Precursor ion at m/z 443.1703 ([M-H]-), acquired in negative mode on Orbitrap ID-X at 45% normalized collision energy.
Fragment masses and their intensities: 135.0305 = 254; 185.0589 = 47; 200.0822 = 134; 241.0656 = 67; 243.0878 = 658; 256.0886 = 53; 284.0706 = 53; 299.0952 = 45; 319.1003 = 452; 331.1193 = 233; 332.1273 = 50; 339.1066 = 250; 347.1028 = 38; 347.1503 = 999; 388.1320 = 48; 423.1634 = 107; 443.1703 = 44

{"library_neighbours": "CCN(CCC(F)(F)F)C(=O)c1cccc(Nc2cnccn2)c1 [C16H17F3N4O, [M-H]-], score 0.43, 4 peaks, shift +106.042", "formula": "C23H23F3N4O2", "precursor_ion": "C23H22F3N4O2-", "smiles": "COc1ccc(C2CC(C(F)(F)F)n3ncc(C(=O)NCCc4ccccc4)c3N2)cc1"}
